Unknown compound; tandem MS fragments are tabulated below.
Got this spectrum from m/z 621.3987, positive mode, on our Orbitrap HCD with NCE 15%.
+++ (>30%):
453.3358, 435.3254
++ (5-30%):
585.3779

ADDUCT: [M+H]+
FORMULA: C35H56O9
CLASS: Lipids and lipid-like molecules > Steroids and steroid derivatives > Steroidal glycosides
SMILES: C1(OC2OCC(O)C(O)C2O)CCC23CC24CCC2(C)C5C(C)CC6OC5(OC6C(C)(C)O)C(O)C2(C)C4CCC3C1(C)C
NAME: Cimigenol 3-O-beta-D-xylopyranoside
MAIN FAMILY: Ranunculaceae
